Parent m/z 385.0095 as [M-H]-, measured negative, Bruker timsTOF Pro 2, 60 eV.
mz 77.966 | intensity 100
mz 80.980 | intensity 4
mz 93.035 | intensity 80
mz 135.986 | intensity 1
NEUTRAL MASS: 386.0162
FORMULA: C15H15ClN2O4S2
FRAGMENTS: 93.035 C6H5O-, 80.980 C4HS-, 77.966 NO2S-
SMILES: c1cccc(OCC2CN(C(=O)c3cc(Cl)sc3S(N)(=O)=O)C2)c1
